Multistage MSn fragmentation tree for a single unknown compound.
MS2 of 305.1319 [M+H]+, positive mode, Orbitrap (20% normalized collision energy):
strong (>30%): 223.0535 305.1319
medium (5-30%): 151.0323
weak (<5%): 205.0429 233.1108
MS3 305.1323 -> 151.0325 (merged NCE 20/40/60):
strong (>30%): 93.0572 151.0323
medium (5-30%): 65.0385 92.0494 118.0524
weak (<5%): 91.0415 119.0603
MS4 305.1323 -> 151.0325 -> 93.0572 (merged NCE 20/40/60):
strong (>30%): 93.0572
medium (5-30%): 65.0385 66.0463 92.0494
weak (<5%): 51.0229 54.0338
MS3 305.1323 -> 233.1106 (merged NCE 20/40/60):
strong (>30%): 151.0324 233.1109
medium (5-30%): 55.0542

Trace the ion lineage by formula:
C16H21N2O2S+ -(C9H14O2)-> C7H7N2S+
C16H21N2O2S+ -(C3H4O2)-> C13H17N2S+
1. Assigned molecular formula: C16H20N2O2S
2. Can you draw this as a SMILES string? O=C(O)CCSc1nc2ccccc2n1C1CCCCC1
